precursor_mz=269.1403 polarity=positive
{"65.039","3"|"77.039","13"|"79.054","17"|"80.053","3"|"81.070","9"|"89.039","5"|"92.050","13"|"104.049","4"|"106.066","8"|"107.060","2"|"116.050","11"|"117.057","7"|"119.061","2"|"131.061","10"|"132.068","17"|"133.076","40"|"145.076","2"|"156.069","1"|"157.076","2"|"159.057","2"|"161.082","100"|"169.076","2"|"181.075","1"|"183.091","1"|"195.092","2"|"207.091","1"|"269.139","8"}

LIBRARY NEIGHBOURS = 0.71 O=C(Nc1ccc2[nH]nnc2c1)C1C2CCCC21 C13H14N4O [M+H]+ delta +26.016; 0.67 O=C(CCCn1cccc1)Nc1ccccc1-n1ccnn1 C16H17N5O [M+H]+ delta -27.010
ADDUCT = [M+H]+
FORMULA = C15H16N4O
FRAGMENTS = 161.082 C8H9N4+; 117.057 C8H7N+; 116.050 C8H6N+; 106.066 C7H8N+; 92.050 C6H6N+; 81.070 C6H9+; 79.054 C6H7+; 77.039 C6H5+
DIAGNOSTIC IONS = 77.039 = phenyl
NAME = N-[2-(1H-1,2,3-triazol-1-yl)phenyl]hept-6-ynamide
SMILES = C(CC#C)CCC(=O)Nc1ccccc1-n1ccnn1
INSTRUMENT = Bruker timsTOF Pro 2
COLLISION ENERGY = stepped 20/40/60 eV
CCS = 157.0
